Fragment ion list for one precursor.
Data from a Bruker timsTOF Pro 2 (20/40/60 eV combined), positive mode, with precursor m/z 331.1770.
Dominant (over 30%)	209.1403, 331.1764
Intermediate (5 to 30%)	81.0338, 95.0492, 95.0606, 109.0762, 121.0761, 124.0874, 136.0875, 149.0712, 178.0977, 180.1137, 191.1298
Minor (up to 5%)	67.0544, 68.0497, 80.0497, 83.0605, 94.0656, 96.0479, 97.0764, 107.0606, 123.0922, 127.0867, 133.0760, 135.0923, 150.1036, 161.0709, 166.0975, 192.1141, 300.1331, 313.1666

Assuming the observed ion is [M+H]+, M is 331.1770 - 1.0073 = 330.1697 Da.
Mass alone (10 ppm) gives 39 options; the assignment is C17H22N4O3, error +1.6 ppm, RDBE 9.
Formulas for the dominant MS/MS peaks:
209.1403 C10H17N4O+, loss of C7H6O2
180.1137 C9H14N3O+, loss of C8H9NO2
178.0977 C9H12N3O+, loss of C8H11NO2
149.0712 C8H9N2O+, loss of C9H14N2O2
136.0875 C7H10N3+, loss of C10H13NO3
124.0874 C6H10N3+, loss of C11H13NO3
95.0606 C5H7N2+, loss of C12H16N2O3
95.0492 C6H7O+, loss of C11H16N4O2
81.0338 C5H5O+, loss of C12H18N4O2
Suggested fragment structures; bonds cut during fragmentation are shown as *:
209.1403 *N1CC(C(=O)NC)C(c2cnn(C)c2)C1
95.0606 *C(*)c1cnn(C)c1
95.0492 *CCc1ccoc1
81.0338 *Cc1ccoc1
Compound: (3R,4S)-1-[3-(furan-3-yl)propanoyl]-N-methyl-4-(1-methyl-1H-pyrazol-4-yl)pyrrolidine-3-carboxamide. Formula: C17H22N4O3. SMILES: CNC(=O)C1CN(C(=O)CCc2ccoc2)CC1c1cnn(C)c1.
